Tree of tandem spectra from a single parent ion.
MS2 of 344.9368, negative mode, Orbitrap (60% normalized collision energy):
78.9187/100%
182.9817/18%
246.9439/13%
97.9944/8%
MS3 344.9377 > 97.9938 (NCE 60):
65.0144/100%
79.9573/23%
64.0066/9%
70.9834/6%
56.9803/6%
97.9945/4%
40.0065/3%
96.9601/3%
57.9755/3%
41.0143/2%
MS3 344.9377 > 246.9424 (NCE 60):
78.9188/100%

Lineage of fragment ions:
C11H10BrN2O2S2- -(C8H8BrO2S)-> C3H2N2S-
C11H10BrN2O2S2- -(C3H2N2S)-> C8H8BrO2S-
{"adduct": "[M-H]-", "formula": "C11H11BrN2O2S2", "name": "4-bromo-2,5-dimethyl-N-(1,3-thiazol-2-yl)benzenesulfonamide", "smiles": "Cc1cc(S(=O)(=O)Nc2nccs2)c(C)cc1Br"}
